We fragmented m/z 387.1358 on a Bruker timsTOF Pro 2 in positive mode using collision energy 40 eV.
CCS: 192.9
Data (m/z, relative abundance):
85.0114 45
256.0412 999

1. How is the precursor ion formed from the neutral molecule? [M+H]+
2. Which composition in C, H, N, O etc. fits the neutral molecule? C18H21F3N2O2S
3. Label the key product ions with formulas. 256.0412 C12H9F3NS+
4. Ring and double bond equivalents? 8
5. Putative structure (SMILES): COC1CC(CO)N(Cc2sc(-c3ccc(C(F)(F)F)cc3)nc2C)C1
6. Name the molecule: [(2S,4S)-4-methoxy-1-({4-methyl-2-[4-(trifluoromethyl)phenyl]-1,3-thiazol-5-yl}methyl)pyrrolidin-2-yl]methanol
